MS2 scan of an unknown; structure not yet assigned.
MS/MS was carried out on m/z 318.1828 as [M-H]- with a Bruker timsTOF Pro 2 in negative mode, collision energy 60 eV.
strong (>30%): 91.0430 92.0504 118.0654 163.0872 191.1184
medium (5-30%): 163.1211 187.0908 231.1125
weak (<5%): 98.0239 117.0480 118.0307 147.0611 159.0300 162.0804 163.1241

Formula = C17H25N3O3
Groups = amide; tertiary amine; benzene ring; morpholine
Smiles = CCN(CC)C(=O)c1cccc(NC(=O)CN2CCOCC2)c1
